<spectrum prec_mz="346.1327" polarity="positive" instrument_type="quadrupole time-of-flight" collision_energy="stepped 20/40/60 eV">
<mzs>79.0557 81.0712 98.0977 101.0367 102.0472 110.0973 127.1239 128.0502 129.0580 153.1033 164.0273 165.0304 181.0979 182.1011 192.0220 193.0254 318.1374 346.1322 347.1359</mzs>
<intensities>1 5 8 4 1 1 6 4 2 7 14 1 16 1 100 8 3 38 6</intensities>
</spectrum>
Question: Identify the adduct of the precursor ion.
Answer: [M+H]+
Question: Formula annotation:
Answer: C18H20ClN3O2
Question: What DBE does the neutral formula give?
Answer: 10
Question: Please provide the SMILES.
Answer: Cc1[nH]c2ccc(Cl)cc2c1C(=O)N1CC(=O)NC2CCCCC21
Question: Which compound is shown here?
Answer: 4-(5-chloro-2-methyl-1H-indole-3-carbonyl)-decahydroquinoxalin-2-one
